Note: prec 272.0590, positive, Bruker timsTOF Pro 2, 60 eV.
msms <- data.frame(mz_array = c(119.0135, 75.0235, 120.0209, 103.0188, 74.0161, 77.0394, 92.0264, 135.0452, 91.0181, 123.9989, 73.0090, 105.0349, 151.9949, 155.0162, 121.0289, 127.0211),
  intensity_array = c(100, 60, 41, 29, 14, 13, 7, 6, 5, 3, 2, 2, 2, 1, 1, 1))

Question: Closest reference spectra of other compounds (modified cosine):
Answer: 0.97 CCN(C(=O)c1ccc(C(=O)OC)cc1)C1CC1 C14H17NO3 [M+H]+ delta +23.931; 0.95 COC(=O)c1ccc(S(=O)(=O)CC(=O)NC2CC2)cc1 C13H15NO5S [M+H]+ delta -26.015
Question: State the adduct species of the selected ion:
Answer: [M+H]+
Question: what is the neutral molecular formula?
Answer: C11H13NO5S
Question: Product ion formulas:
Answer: 120.0209 C7H4O2+; 119.0135 C7H3O2+; 75.0235 C6H3+
Question: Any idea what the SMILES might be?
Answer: CNC(=O)CS(=O)(=O)c1ccc(C(=O)OC)cc1
